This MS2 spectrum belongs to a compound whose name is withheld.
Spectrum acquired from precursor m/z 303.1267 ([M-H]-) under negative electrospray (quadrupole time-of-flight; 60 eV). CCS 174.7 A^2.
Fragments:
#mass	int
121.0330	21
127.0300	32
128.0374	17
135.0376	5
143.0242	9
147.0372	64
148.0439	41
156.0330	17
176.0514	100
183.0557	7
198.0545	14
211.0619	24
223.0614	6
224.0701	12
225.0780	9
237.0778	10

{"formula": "C15H17FN4O2", "smiles": "O=C(Nc1ccc(-c2nc[nH]n2)cc1F)C1CCOC1CC"}
